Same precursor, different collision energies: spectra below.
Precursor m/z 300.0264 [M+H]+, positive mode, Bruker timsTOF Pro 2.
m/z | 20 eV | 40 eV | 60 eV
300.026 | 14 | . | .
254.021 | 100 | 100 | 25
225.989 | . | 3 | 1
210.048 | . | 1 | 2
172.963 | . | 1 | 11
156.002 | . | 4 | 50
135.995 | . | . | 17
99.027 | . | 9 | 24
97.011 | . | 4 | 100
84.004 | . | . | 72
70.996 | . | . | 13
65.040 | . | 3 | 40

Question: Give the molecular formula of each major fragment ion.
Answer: 254.021 C12H10ClFNS+
Question: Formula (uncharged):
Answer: C13H11ClFNO2S
Question: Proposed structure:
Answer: OC(=O)C(C)(C)c1csc(-c2c(F)cccc2Cl)n1
